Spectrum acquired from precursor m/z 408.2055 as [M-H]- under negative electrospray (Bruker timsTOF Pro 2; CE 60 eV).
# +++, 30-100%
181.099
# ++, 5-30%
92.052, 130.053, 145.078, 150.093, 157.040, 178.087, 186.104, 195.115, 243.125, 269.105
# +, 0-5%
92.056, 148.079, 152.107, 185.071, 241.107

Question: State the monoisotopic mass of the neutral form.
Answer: 409.2114
Question: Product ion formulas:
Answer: 243.125 C13H15N4O-; 195.115 C10H15N2O2-; 186.104 C11H12N3-; 181.099 C9H13N2O2-; 178.087 C10H12NO2-; 145.078 C9H9N2-; 130.053 C8H6N2-; 92.052 C6H6N-
Question: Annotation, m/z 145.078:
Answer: C9H9N2-
Question: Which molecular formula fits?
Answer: C22H27N5O3
Question: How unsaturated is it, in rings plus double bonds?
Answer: 12
Question: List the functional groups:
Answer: amide, imide, urea, benzene ring, pyrazole
Question: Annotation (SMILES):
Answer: Cc1c(NC(=O)CN2C(=O)NC3(CCCCCC3)C2=O)c(C)nn1-c1ccccc1
Question: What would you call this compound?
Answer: N-(3,5-dimethyl-1-phenyl-1H-pyrazol-4-yl)-2-{2,4-dioxo-1,3-diazaspiro[4.6]undecan-3-yl}acetamide
